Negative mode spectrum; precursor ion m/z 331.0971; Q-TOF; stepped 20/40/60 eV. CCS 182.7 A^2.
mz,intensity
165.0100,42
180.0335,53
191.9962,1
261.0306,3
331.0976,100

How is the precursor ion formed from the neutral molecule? [M-H]-. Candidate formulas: C16H17ClN4O2 (+1.1 ppm), C12H15F3N6S (+3.8 ppm), C19H13FN4O (-8.9 ppm); 82 CHNOPSFCl formulas within 10 ppm. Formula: C16H17ClN4O2. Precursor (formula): C16H16ClN4O2-. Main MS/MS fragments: 180.0335 C8H7ClN3-. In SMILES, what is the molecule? C1(=O)CC(C(=O)Nc2nc3cc(Cl)ccc3n2C)CN1C1CC1.
